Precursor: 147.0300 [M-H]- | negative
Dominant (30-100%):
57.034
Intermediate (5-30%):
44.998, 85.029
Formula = C5H8O5
Fragments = 85.029 C4H5O2-; 57.034 C3H5O-; 44.998 CHO2-
Rdbe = 2
Instrument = Orbitrap ID-X
Collision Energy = NCE 60
